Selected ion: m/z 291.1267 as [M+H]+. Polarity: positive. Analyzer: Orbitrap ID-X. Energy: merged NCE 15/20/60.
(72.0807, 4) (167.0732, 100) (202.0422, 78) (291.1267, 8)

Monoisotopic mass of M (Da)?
290.1186
What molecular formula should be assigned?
C16H19ClN2O
Annotated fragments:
202.0422 C12H9ClN+, 167.0732 C12H9N+, 72.0807 C4H10N+
Putative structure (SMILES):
c1cccnc1C(OCCN(C)C)c1ccc(Cl)cc1
What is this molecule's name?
carbinoxamine
